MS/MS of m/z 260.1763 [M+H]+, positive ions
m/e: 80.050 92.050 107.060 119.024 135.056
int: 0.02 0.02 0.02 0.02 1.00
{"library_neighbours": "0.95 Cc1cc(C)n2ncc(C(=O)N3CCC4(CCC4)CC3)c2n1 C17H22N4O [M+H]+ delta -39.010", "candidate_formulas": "C15H21N3O (+2.2 ppm), C12H22FN3O2 (-2.2 ppm), C13H26NO2P (-4.2 ppm), C10H21F4N3 (+7.2 ppm), C8H18FN9 (+8.1 ppm); 6 CHNOPSFCl formulas within 10 ppm", "formula": "C15H21N3O", "fragments": "135.056 C7H7N2O+", "smiles": "Cc1ccc(NC(=O)N2CC(C3CCCC3)C2)cn1", "instrument": "Bruker timsTOF Pro 2", "collision_energy": "40 eV", "ccs": "170.3"}
